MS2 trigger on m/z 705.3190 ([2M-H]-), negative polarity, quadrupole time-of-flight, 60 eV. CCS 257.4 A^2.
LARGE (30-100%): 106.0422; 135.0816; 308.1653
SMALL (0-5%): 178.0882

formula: C21H23NO4
smiles: c1cc(CC(=O)N2CCC(C(=O)O)(c3ccccc3)C2)ccc1OCC
